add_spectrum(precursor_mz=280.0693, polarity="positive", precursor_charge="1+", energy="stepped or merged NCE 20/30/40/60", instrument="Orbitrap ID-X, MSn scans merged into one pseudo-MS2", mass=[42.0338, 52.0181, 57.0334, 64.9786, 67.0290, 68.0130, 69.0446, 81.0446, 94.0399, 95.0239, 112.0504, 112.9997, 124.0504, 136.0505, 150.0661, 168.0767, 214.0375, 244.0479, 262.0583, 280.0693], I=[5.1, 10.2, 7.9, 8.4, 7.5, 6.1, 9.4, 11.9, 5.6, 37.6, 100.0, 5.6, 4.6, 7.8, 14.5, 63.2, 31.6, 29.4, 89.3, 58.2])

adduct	[M+H]+
formula	C8H14N3O6P
neutral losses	H2O (water) to 262.0583
groups	alcohol; pyrimidine
smiles	OP(=O)(O)COC(CO)Cn1ccc(N)nc1=O
name	Cidofovir
